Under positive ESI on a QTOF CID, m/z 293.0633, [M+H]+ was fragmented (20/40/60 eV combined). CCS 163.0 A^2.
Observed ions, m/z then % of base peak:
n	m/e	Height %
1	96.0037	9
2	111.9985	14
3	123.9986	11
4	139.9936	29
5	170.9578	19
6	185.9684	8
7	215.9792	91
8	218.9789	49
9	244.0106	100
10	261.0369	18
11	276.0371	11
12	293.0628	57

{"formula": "C10H16N2O4S2", "smiles": "s1cc(C)c(S(=O)(=O)NCCCN)c1C(=O)OC"}
